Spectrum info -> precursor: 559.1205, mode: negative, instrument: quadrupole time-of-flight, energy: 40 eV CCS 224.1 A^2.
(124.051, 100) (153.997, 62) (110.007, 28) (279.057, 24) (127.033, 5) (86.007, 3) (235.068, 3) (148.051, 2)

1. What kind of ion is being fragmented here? [2M-H]-
2. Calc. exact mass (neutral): 280.0630
3. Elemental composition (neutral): C11H12N4O3S
4. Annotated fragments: 153.997 C6H4NO2S-, 124.051 C5H6N3O-, 110.007 C5H4NS-
5. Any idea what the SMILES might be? Cc1cc(C(=O)NCCc2nc(C(=O)O)cs2)n[nH]1
